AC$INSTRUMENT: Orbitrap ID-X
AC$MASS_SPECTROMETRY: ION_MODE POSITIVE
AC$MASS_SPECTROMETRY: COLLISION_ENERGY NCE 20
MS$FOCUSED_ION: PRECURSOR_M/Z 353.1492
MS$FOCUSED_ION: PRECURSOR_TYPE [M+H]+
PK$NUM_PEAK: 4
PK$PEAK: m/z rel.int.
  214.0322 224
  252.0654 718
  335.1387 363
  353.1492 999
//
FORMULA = C20H20N2O4
PRECURSOR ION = C20H21N2O4+
FRAGMENTS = 335.1387 C20H19N2O3+; 252.0654 C15H10NO3+
GROUPS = carboxylic acid; amide; benzene ring; piperidine
SMILES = C1CCN(C(=O)c2cccc(NC(=O)c3cccc(C(=O)O)c3)c2)CC1
